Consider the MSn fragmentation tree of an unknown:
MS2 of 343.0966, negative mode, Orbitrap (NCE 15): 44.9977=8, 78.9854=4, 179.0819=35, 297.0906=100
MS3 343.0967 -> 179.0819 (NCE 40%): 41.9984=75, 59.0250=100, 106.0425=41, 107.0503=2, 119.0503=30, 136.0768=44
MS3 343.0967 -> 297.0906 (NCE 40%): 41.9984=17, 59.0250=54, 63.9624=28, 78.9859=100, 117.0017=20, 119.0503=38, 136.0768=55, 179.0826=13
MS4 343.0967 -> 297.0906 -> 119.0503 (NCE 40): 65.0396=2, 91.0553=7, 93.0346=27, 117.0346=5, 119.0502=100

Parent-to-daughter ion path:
C14H19N2O6S- -(C5H8O4S)-> C9H11N2O2-
C14H19N2O6S- -(CH2O2)-> C13H17N2O4S- -(C5H10N2O3S)-> C8H7O-
{"adduct": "[M+HCOO]-", "formula": "C13H18N2O4S", "smiles": "O=C(NCCc1ccc(O)cc1)NC1CCS(=O)(=O)C1"}
